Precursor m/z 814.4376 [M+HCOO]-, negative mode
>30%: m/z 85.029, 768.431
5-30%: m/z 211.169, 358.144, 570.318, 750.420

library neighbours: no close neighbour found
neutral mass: 769.4401
formula: C43H63NO11
smiles: COC1CC(OC2C(C)=CCC3CC(CC4(CCC(C)C(C5CCCCC5)O4)O3)OC(=O)C3C=C(C)C(=NO)C4OCC(=CC=CC2C)C34O)OC(C)C1O
name: selamectin
instrument: Orbitrap ID-X
collision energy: 20% (normalized)
